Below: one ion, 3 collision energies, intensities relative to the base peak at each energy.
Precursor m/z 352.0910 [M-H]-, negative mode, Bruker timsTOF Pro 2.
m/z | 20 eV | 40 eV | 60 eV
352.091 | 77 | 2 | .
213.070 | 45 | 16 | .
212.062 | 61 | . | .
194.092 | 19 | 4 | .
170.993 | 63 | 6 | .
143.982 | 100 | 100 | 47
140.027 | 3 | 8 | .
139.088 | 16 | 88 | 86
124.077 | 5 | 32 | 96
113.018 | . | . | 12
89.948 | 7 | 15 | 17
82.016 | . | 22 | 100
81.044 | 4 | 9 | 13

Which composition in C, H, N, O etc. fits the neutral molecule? C14H19N5O2S2
SMILES: CC(C)(C)c1cc(NC(=O)CSc2nnc(NC3CC3)s2)on1
